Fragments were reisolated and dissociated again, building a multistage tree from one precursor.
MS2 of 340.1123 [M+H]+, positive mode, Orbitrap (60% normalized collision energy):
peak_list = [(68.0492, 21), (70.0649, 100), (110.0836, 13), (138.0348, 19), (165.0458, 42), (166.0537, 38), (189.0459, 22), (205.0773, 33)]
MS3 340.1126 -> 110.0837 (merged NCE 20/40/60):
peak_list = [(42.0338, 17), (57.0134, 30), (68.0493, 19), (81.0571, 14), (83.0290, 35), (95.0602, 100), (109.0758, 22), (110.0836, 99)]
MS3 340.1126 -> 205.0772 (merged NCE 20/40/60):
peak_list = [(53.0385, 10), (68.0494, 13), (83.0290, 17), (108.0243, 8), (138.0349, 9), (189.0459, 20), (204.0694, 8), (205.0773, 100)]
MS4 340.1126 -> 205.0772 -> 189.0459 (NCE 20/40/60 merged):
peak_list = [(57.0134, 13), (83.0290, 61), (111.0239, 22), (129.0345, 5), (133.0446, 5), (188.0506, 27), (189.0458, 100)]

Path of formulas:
C15H19FN3O3S+ -(C4H9NO2S)-> C11H10FN2O+ -(CH4)-> C10H6FN2O+
Formula	C15H18FN3O3S
Smiles	CN(C1CCN(c2nc3ccc(F)cc3o2)C1)S(=O)(=O)C1CC1
